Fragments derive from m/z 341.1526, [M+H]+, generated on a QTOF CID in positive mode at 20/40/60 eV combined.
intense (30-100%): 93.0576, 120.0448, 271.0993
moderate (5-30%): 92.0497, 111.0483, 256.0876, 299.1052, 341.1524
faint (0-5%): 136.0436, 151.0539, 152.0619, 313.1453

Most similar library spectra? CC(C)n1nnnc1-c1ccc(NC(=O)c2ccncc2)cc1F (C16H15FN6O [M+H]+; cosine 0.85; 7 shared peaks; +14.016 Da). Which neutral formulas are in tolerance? C14H26F2N2OS2 (-0.4 ppm), C17H17FN6O (+1.6 ppm), C13H23ClF2N4O2 (-7.2 ppm), C12H24N2O9 (-8.4 ppm), C10H22FN6O4P (+8.5 ppm); 59 CHNOPSFCl formulas within 10 ppm. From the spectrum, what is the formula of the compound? C17H17FN6O. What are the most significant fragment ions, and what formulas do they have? 299.1052 C14H12FN6O+, 120.0448 C7H6NO+, 111.0483 C6H6FN+, 92.0497 C6H6N+. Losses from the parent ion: C3H6 (propene) to 299.1052. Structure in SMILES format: CC(C)n1nnnc1-c1ccc(NC(=O)Cc2cccnc2)cc1F.
